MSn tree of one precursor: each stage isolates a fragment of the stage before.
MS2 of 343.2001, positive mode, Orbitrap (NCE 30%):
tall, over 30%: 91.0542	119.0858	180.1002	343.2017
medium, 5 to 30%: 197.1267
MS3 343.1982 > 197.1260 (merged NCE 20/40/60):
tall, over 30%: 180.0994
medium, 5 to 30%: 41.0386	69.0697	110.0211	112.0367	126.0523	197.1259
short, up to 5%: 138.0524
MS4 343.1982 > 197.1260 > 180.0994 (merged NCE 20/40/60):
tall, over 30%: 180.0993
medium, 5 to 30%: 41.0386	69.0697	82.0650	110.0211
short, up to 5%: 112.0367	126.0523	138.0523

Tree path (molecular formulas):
C18H26F3N2O+ -(C10H10O)-> C8H16F3N2+ -(H3N)-> C8H13F3N+
Question: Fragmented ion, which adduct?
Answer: [M+H]+
Question: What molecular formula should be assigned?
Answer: C18H25F3N2O
Question: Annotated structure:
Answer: CCC(C(=O)NCC1CCN(CC(F)(F)F)CC1)c1ccccc1
